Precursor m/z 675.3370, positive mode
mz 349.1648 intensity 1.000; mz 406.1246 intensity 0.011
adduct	[2M+Na]+
formula	C18H22N4O2
instrument	Bruker timsTOF Pro 2
collision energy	20/40/60 eV combined
ccs	257.6
